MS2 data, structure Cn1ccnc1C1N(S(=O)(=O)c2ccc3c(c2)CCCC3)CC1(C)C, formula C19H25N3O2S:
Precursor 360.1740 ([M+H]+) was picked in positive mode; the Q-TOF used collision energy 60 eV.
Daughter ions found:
**Strong, > 30 %** 137.1079
**Medium, 5–30 %** 91.0546 / 116.0625 / 122.0842 / 131.0860
**Weak, ≤ 5 %** 83.0611 / 94.0655 / 95.0610 / 96.0685 / 107.0608 / 115.0545 / 121.0766 / 129.0703
CCS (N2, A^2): 186.5
